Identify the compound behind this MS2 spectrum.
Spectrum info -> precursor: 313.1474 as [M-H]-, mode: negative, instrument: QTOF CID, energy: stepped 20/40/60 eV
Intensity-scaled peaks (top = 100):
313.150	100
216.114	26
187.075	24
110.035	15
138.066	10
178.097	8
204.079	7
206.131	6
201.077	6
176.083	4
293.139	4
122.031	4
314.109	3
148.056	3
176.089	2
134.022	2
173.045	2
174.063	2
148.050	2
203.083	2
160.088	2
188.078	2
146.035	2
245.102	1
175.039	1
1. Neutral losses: FH (hydrogen fluoride) to 293.139
2. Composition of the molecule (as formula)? C14H20F2N4O2
3. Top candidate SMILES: CCOc1cc(N2CCCCC2C(=O)NCC(F)F)ncn1
